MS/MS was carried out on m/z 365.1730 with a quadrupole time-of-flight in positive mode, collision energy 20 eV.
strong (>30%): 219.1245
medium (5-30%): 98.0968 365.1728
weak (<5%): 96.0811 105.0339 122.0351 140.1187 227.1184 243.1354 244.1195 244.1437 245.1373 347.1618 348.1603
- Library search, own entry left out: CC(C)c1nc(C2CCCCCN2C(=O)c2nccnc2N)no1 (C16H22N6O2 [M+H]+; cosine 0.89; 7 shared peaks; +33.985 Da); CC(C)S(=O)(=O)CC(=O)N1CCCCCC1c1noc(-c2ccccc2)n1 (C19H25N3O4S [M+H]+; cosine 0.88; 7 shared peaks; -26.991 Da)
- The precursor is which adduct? [M+H]+
- Formula: C19H20N6O2
- What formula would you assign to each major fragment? 219.1245 C11H15N4O+; 105.0339 C7H5O+; 98.0968 C6H12N+
- Canonical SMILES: Nc1nccnc1C(=O)N1CCCCCC1c1noc(-c2ccccc2)n1
